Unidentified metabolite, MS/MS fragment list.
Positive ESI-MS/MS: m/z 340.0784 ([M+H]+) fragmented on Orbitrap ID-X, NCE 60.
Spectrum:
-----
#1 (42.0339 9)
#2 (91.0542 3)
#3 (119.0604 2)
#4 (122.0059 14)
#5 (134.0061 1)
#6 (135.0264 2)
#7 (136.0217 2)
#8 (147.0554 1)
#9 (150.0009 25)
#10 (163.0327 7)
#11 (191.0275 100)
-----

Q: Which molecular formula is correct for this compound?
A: C14H17N3O3S2
Q: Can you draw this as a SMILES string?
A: Cn1cc(C(=O)N2CCC(S(C)(=O)=O)C2)c(-c2cccs2)n1
